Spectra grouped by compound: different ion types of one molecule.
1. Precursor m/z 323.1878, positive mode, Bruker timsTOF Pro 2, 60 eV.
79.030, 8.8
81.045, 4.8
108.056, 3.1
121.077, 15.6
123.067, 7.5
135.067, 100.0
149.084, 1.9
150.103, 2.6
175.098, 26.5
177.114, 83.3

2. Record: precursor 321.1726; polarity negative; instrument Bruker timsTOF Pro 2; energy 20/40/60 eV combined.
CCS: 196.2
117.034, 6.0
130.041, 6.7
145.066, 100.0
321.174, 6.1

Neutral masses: 322.1805 from 323.1878 as [M+H]+, 322.1799 from 321.1726 as [M-H]-.
Question: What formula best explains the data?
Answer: C19H22N4O
Question: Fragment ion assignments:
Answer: from the [M+H]+ precursor, 177.114 C9H13N4+, 175.098 C9H11N4+, 135.067 C6H7N4+, 123.067 C5H7N4+, 79.030 C4H3N2+
Question: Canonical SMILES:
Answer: Oc1ccc(C2=CCN(c3cc(N4CCCC4)ncn3)CC2)cc1
